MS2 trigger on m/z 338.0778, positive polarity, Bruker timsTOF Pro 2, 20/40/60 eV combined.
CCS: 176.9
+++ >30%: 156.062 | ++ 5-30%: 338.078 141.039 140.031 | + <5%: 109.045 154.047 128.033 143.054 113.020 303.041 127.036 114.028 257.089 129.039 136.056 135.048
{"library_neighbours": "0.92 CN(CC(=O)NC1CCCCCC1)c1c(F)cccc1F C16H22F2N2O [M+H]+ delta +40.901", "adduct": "[M+H]+", "candidate_formulas": "C15H13F2N3O2S (+2.6 ppm), C11H19ClF3NO3S (-6.2 ppm), C8H10F3N9OS (+7.2 ppm), C11H16ClN3O7 (+8.4 ppm); 97 CHNOPSFCl formulas within 10 ppm", "formula": "C15H13F2N3O2S", "rdbe": "10", "smiles": "c1cc(N(C)CC2=Nc3ccccc3S(=O)(=O)N2)cc(F)c1F"}
